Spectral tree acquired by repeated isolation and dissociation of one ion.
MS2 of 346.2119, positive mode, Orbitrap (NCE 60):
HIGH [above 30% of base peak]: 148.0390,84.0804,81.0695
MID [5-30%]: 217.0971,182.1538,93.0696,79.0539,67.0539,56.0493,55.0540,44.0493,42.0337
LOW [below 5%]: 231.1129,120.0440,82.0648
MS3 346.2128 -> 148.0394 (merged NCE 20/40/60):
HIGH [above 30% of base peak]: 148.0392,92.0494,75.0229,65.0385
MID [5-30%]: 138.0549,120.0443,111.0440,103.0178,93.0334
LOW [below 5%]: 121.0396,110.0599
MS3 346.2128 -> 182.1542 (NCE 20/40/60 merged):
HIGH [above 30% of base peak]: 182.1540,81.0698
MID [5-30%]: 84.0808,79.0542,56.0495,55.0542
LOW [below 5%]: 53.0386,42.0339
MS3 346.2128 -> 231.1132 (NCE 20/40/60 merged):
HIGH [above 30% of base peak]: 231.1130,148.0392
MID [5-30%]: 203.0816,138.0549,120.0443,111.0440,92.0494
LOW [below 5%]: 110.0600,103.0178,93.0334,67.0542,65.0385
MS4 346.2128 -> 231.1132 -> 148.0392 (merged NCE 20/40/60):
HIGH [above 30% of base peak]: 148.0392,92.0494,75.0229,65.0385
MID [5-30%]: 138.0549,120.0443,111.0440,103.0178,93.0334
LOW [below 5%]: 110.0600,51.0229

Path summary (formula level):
C19H28N3O3+ -(C11H22N2O)-> C8H6NO2+
C19H28N3O3+ -(C8H8N2O2)-> C11H20NO+
C19H28N3O3+ -(C6H13NO)-> C13H15N2O2+ -(C5H9N)-> C8H6NO2+
Q: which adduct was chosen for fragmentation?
[M+H]+
MolecularFormula:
C19H27N3O3
Report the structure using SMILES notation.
NC(=O)c1cccc(C(=O)NC2CCN(C3CCCCC3O)CC2)c1
